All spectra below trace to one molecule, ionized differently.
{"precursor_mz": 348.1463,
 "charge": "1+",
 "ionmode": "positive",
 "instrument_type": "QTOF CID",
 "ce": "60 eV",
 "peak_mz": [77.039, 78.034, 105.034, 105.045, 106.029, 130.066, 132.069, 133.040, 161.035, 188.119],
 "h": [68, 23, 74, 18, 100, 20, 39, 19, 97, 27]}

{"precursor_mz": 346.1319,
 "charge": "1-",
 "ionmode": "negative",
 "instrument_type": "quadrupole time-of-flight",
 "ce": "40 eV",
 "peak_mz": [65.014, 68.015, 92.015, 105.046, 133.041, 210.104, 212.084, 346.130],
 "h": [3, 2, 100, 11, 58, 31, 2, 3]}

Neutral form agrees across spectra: 347.1390 from 348.1463 as [M+H]+; 347.1392 from 346.1319 as [M-H]-.
{"formula": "C19H17N5O2", "fragments": "from the [M-H]- precursor, 210.104 C13H12N3-, 133.041 C7H5N2O-, 105.046 C6H5N2-, 65.014 C3HN2-", "smiles": "Cc1cc(C)n(-c2cccc(NC(=O)c3cc(-c4ccco4)[nH]n3)c2)n1"}
